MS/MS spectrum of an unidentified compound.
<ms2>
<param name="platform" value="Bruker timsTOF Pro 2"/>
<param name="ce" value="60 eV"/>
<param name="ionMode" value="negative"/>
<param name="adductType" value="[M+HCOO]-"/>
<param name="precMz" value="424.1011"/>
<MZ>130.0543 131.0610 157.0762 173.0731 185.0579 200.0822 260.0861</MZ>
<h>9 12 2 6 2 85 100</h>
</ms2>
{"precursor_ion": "C18H22N3O5S2-", "formula": "C17H21N3O3S2", "rdbe": "9", "smiles": "Cc1nc2cc(C(=O)N3CCSCC3)ccc2n1C1CCS(=O)(=O)C1"}
